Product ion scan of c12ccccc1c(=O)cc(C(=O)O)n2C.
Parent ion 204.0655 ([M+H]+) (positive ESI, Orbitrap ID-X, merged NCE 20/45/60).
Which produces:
abundant, >30%: 204.0653 [C11H10NO3+]. less abundant, 5-30%: 162.0548 [C9H8NO2+] 160.0755 [C10H10NO+] 117.0571 [C8H7N+] 116.0493 [C8H6N+] 89.0383. low abundance, <5%: 176.0706 [C10H10NO2+] 145.0521 [C9H7NO+] 134.0599 130.0650 [C9H8N+] 118.0649 [C8H8N+] 106.0649 103.0540 95.0489 93.0570 91.0540.
